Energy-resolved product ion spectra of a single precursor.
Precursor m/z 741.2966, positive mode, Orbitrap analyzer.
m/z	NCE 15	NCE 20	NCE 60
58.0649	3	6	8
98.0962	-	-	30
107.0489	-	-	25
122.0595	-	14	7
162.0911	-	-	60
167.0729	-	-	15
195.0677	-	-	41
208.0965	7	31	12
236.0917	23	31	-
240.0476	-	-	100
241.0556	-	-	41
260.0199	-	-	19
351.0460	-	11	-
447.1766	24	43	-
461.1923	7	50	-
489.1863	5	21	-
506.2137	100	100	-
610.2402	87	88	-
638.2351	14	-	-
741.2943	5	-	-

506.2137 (C25H36N3O4S2+) dominates at low energy and 240.0476 (C14H10NOS+) at high energy.
Adduct	[M+H]+
Fragments	638.2351 C33H40N3O6S2+, 610.2402 C32H40N3O5S2+, 506.2137 C25H36N3O4S2+, 489.1863 C25H33N2O4S2+, 461.1923 C24H33N2O3S2+, 351.0460 C15H15N2O4S2+, 260.0199 C13H10NOS2+, 240.0476 C14H10NOS+
Formula	C37H48N4O8S2
Class	Amino acids, peptides, and analogues
Name	Odevixibat
Smiles	C(CC)(NC(=O)C(NC(=O)COc1cc2c(cc1SC)N(c1ccccc1)CC(CCCC)(CCCC)NS2(=O)=O)c1ccc(O)cc1)C(=O)O
